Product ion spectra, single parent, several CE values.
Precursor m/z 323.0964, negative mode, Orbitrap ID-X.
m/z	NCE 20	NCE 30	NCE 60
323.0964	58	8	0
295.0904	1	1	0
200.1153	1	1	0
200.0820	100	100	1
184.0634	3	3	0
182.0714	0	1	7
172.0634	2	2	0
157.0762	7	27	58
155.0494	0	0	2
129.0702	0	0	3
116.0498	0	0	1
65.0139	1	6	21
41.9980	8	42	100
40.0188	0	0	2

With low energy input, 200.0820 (C11H10N3O-) is the prominent product ion; with high energy input, 41.9980 (CNO-) is.
Question: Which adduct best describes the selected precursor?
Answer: [M-H]-
Question: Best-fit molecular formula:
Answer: C17H16N4OS
Question: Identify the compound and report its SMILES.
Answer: c1cc(C)c(C=NNC(=O)c2cc(-c3ccc(C)cc3)n[nH]2)s1
